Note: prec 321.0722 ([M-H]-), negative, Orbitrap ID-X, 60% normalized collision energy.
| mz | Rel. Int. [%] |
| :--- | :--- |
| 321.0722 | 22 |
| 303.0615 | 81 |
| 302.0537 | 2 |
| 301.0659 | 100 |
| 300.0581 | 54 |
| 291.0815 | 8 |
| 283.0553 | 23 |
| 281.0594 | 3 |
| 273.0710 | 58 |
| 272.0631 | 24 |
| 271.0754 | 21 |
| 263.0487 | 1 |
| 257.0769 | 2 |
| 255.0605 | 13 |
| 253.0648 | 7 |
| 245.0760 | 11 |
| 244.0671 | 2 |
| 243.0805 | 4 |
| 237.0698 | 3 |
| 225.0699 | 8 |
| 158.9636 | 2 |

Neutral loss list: H2O (water) to 303.0615, FH (hydrogen fluoride) to 301.0659. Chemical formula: C20H12F2O2. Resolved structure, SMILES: Oc1c(F)cc2ccccc2c1-c1c(O)c(F)cc2ccccc12. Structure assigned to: (S)-3,3'-Difluoro-[1,1'-binaphthalene]-2,2'-diol.
